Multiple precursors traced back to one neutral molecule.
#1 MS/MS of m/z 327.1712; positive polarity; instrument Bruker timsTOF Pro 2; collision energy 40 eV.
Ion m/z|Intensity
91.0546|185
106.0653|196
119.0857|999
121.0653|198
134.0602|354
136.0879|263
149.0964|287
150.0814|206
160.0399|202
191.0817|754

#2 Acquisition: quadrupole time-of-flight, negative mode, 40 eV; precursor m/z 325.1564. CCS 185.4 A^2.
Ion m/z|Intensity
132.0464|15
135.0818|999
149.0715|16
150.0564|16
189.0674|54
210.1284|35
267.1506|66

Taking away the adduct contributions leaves 326.1639 from 327.1712 as [M+H]+, 326.1637 from 325.1564 as [M-H]-.
1. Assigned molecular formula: C19H22N2O3
2. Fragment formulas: from the [M+H]+ precursor, 191.0817 C10H11N2O2+, 149.0964 C10H13O+, 136.0879 C9H12O+, 134.0602 C8H8NO+, 119.0857 C9H11+
3. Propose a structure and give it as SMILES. CNC(=O)c1cccc(NC(=O)COc2c(C)ccc(C)c2C)c1
